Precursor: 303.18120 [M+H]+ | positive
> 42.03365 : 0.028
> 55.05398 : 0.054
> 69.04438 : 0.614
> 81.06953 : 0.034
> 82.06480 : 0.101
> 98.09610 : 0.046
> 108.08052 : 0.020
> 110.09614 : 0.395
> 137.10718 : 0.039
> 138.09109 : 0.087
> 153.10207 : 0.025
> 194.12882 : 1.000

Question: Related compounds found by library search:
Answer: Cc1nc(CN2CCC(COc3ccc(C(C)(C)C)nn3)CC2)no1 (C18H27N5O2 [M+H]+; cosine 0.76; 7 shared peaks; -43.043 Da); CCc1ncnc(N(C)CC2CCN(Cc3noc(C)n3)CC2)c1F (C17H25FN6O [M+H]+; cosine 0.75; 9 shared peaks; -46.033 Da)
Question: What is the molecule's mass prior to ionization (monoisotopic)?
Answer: 302.1743
Question: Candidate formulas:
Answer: C13H26ClF3N2 (+0.9 ppm), C16H22N4O2 (-1.2 ppm), C11H23ClN8 (+1.7 ppm); 11 CHNOPSFCl formulas within 5 ppm
Question: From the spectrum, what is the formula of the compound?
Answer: C16H22N4O2
Question: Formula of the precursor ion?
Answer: C16H23N4O2+
Question: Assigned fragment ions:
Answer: 194.12882 C10H16N3O+; 138.09109 C8H12NO+; 110.09614 C7H12N+; 98.09610 C6H12N+; 82.06480 C5H8N+; 81.06953 C6H9+; 69.04438 C3H5N2+; 55.05398 C4H7+
Question: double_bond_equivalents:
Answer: 8
Question: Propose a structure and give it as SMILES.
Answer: Cc1cc(OCC2CCN(Cc3nc(C)no3)CC2)ccn1
Question: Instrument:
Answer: Orbitrap ID-X
Question: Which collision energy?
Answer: NCE 60%
